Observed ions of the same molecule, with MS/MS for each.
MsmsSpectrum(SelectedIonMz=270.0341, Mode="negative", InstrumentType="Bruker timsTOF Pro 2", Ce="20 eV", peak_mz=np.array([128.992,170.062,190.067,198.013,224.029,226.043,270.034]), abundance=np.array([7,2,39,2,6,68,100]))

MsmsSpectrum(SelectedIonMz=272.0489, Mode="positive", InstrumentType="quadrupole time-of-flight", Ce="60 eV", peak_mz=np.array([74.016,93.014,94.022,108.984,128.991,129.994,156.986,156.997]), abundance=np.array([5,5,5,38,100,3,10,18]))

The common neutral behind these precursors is 271.0414 from 270.0341 as [M-H]-, 271.0416 from 272.0489 as [M+H]+.
1. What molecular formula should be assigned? C12H11ClFNO3
2. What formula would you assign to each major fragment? from the [M+H]+ precursor, 156.986 C7H3ClFO+, 128.991 C6H3ClF+, 108.984 C6H2Cl+, 94.022 C6H3F+, 74.016 C6H2+
3. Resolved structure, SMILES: O=C(O)C1CCCN1C(=O)c1ccc(F)c(Cl)c1
